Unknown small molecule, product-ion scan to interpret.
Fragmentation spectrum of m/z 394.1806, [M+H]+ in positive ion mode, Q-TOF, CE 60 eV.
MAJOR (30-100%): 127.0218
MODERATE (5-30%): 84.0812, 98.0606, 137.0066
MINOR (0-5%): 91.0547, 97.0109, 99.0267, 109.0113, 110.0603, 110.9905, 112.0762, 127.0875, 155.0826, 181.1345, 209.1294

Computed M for [M+H]+: 394.1806 - 1.0073 = 393.1733
Taking C19H27N3O4S from the 90 candidates at 10 ppm (+2.8 ppm error, RDBE 8).
Given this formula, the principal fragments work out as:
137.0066 C7H5OS+, loss of C12H23N3O3
127.0218 C6H7OS+, loss of C13H21N3O3
98.0606 C5H8NO+, loss of C14H20N2O3S
97.0109 C5H5S+, loss of C14H23N3O4
84.0812 C5H10N+, loss of C14H18N2O4S; tetrahydropyridinium (piperidine type)
Record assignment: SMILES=COC(=O)CC(NC(=O)C1CCCN(C(=O)N2CCCC2)C1)c1cccs1; formula=C19H27N3O4S
